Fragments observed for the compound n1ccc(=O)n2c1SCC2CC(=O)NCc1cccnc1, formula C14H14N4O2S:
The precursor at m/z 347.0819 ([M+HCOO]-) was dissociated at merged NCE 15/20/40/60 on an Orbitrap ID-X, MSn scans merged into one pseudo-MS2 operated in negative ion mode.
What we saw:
- Major (> 30 %): 201.078	132.057 [C7H6N3-]
- Moderate (5–30 %): 40.007	78.035 [C5H4N-]	44.998	95.025 [C4H3N2O-]	41.998 [CNO-]
- Minor (≤ 5 %): 103.030 [C6H3N2-]
